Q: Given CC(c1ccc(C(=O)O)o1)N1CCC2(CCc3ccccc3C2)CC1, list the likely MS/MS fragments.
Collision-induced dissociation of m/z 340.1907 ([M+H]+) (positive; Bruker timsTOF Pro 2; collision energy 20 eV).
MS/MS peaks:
Mass | I(rel)
:--- | :---
95.0498 | 12
139.0395 | 93
200.1443 | 4
202.1597 | 100
340.1913 | 67
CCS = 186.1
